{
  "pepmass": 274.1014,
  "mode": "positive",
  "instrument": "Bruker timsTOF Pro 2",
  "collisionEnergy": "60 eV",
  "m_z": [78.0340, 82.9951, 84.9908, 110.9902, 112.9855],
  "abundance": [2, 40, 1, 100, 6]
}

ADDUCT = [M+H]+
NEUTRAL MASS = 273.0936
FORMULA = C14H15N3OS
FRAGMENTS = 110.9902 C5H3OS+, 82.9951 C4H3S+
GROUPS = amide; pyridine; piperazine; thiophene
SMILES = O=C(c1ccsc1)N1CCN(c2ccccn2)CC1
NAME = 1-(pyridin-2-yl)-4-(thiophene-3-carbonyl)piperazine
